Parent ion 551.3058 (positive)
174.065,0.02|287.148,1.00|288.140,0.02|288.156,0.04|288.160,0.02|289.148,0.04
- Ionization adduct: [2M+Na]+
- Anyone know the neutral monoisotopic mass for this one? 264.1586
- Which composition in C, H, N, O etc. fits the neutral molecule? C13H20N4O2
- Note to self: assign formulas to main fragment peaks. 287.148 C13H20N4NaO2+
- Which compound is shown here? rac-N-{[(2R,3R)-2-(1H-1,2,4-triazol-5-yl)oxolan-3-yl]methyl}cyclopentanecarboxamide
- Identify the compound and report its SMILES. N(CC1CCOC1c1ncn[nH]1)C(=O)C1CCCC1
- Which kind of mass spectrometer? Bruker timsTOF Pro 2
- Energy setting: stepped 20/40/60 eV
- Collision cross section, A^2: 225.6
